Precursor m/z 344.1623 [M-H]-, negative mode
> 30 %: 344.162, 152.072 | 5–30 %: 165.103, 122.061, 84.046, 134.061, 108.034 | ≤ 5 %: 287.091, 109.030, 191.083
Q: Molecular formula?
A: C18H23N3O4
Q: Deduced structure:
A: c1nc(OCC(C)C)ccc1NC(=O)N1CCOC(c2ccco2)C1
Q: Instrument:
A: Bruker timsTOF Pro 2
Q: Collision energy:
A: 20 eV
Q: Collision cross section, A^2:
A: 195.3
